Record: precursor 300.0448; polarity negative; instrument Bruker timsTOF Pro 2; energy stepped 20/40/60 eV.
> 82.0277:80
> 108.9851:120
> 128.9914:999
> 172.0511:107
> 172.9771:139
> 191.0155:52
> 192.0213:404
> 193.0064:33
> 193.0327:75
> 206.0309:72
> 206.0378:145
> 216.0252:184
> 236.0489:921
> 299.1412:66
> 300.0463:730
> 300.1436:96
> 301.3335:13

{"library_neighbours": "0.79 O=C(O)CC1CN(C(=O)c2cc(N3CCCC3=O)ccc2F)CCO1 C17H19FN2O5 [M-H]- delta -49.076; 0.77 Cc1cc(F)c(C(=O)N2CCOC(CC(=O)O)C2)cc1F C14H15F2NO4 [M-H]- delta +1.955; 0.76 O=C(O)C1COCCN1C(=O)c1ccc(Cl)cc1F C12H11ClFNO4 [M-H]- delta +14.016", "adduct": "[M-H]-", "neutral_mass": "301.0517", "formula": "C13H13ClFNO4", "smiles": "O=C(O)CC1CN(C(=O)c2ccc(Cl)cc2F)CCO1"}
